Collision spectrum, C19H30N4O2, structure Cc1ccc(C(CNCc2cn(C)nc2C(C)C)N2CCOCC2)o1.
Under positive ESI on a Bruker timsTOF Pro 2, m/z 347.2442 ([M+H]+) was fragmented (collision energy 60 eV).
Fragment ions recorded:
149.108:71 137.108:704 122.084:42 121.076:40 109.076:385 108.082:26 97.077:282 96.082:28 95.061:164 95.050:999 94.066:42 81.058:36
Ion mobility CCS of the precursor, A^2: 181.3
